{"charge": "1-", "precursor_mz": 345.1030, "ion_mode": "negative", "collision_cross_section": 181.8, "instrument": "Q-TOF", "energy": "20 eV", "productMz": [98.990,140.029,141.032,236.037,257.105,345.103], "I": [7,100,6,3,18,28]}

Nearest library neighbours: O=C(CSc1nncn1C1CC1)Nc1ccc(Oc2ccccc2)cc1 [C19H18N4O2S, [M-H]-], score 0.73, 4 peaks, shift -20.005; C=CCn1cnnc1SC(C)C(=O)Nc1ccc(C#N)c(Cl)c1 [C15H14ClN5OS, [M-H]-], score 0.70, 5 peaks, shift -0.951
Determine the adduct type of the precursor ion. [M-H]-
Formula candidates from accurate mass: C16H18N4O3S (+0.9 ppm), C9H23N4O6PS (+7.8 ppm), C13H28Cl2N2S2 (+9.2 ppm); 89 CHNOPSFCl formulas within 10 ppm
From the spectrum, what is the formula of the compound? C16H18N4O3S
What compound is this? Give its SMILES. CC(Sc1nncn1C1CC1)C(=O)Nc1ccc2c(c1)OCCO2
